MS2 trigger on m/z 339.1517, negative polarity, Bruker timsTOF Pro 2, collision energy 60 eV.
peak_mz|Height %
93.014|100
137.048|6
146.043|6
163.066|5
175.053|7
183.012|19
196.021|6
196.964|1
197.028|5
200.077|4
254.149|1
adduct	[M-H]-
candidate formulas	C15H24F4N2S (-1.9 ppm), C17H22F2N2O3 (-2.6 ppm), C9H25N8O2PS (+9.1 ppm); 43 CHNOPSFCl formulas within 10 ppm
formula	C17H22F2N2O3
smiles	COCC(=O)NC(C(=O)NC1CC1c1c(F)cccc1F)C(C)C
